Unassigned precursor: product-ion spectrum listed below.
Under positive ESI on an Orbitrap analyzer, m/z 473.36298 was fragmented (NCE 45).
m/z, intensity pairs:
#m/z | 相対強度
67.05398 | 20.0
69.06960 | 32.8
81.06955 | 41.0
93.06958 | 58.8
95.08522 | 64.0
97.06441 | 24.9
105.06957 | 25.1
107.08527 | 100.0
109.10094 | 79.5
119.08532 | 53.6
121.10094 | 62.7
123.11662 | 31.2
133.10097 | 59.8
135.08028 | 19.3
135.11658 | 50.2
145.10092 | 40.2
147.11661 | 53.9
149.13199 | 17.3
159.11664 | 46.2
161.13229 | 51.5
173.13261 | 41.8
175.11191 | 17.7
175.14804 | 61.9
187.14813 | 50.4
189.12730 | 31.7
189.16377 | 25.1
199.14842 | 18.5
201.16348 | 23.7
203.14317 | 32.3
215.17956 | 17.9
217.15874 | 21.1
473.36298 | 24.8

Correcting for [M+H]+, the parent compound comes out at 473.36298 - 1.0073 = 472.3557 Da.
Of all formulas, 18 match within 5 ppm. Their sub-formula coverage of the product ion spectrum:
C30H48O4 +0.9 ppm, 100%
C31H44N4 -1.9 ppm, 88%
C28H45FN4O -4.3 ppm, 100%
Rather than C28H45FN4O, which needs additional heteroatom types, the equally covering C30H48O4 is selected (+0.9 ppm, RDBE 7).
Reading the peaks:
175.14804 C13H19+, loss of C17H30O4
147.11661 C11H15+, loss of C19H34O4
133.10097 C10H13+, loss of C20H36O4
121.10094 C9H13+, loss of C21H36O4
119.08532 C9H11+, loss of C21H38O4
109.10094 C8H13+, loss of C22H36O4
107.08527 C8H11+, loss of C22H38O4
95.08522 C7H11+, loss of C23H38O4
93.06958 C7H9+, loss of C23H40O4
What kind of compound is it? Cucurbitacins
The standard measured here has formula C30H48O4 and structure CC(C(O)C=CC(C)(C)O)C1CCC2(C)C3C(=O)C=C4C(CCC(O)C4(C)C)C3(C)CCC12C.
